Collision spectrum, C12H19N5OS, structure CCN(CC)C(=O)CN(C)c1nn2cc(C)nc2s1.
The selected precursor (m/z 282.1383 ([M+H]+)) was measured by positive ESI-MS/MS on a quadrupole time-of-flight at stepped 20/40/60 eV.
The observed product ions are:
Product m/z	Height	label
69.0451	3
72.0811	2	C4H10N+
86.0063	40
113.0174	32
140.0280	3	C5H6N3S+
142.0981	4
170.1292	3
181.0542	2	C7H9N4S+
282.1388	100	C12H20N5OS+
